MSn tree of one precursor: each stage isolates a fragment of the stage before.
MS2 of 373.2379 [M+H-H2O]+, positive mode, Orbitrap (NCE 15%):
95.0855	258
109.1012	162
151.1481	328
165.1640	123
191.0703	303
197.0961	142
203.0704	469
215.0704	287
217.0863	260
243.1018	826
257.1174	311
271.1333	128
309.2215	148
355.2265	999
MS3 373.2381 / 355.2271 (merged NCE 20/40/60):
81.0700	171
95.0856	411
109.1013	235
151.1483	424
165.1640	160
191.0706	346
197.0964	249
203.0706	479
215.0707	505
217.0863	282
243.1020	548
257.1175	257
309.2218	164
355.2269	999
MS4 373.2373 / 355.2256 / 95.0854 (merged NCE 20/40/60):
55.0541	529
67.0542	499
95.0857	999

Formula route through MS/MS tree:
C23H33O4+, minus H2O gives C23H31O3+, minus C16H20O3 gives C7H11+
{"formula": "C23H34O5", "name": "Treprostinil", "smiles": "C(C)CCCC(O)CCC1C(O)CC2Cc3c(cccc3OCC(=O)O)CC21"}
